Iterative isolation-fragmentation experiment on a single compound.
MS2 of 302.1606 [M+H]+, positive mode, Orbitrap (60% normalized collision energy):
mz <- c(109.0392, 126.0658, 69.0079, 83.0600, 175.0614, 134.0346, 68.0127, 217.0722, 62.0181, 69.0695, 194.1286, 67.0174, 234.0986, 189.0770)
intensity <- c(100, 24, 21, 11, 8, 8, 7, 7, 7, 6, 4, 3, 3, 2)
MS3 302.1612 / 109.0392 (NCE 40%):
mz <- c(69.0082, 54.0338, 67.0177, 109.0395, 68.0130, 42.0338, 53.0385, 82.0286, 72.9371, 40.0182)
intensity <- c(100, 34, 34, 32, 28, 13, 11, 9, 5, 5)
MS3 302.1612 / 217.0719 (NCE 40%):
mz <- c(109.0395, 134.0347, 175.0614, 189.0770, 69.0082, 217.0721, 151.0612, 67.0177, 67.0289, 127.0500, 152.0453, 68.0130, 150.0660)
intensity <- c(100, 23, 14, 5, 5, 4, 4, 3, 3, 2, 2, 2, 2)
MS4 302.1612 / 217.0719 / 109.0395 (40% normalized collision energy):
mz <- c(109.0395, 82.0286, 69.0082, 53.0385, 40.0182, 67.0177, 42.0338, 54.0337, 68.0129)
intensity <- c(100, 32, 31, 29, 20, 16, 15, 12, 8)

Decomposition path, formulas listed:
C15H20N5O2+, minus C10H15N3O gives C5H5N2O+
C15H20N5O2+, minus C5H11N gives C10H9N4O2+, minus C5H4N2O gives C5H5N2O+
Deduce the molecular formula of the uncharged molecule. C15H19N5O2. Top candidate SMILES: n1c(-n2ncc(C(=O)NC3CCCC3)c2C)[nH]c(C)cc1=O.
